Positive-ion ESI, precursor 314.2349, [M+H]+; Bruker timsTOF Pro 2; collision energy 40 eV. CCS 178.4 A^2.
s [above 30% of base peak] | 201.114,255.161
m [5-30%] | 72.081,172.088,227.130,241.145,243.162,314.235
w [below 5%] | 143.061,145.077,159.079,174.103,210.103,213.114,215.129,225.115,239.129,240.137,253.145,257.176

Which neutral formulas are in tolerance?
C15H28FN5O (-0.5 ppm), C18H27N5 (+3.1 ppm), C12H29F2N5O2 (-4.2 ppm), C17H31NO4 (+7.4 ppm); 6 CHNOPSFCl formulas within 10 ppm
Formula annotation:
C18H27N5
Molecular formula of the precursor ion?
C18H28N5+
What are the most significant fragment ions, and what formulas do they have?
255.161 C15H19N4+; 227.130 C13H15N4+; 201.114 C11H13N4+; 172.088 C10H10N3+; 72.081 C4H10N+
Output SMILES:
CCN(C)CC1CCN(c2nc(N(C)C)c3ccccc3n2)C1
